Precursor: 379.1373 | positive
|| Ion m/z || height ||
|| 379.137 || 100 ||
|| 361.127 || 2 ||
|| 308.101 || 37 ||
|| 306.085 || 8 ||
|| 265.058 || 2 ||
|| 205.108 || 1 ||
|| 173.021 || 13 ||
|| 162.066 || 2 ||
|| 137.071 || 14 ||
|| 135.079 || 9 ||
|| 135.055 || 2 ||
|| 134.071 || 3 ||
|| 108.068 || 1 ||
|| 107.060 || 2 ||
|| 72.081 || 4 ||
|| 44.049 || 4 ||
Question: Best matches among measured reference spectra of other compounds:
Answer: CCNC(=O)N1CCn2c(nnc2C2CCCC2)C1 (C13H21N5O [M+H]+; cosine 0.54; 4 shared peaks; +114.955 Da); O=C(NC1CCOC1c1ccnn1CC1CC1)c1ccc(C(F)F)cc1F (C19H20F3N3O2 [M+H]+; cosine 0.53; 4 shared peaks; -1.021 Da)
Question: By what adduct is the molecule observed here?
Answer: [M+H]+
Question: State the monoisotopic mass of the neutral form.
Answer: 378.1304
Question: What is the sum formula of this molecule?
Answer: C18H17F3N4O2
Question: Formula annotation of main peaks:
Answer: 308.101 C15H13F3N3O+; 173.021 C8H4F3O+; 135.079 C7H9N3+
Question: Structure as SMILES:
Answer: CCN1CCN(c2ccc(NC(=O)c3ccc(C(F)(F)F)cc3)cn2)C1=O
Question: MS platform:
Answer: Orbitrap ID-X
Question: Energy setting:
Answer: stepped or merged NCE 20/60
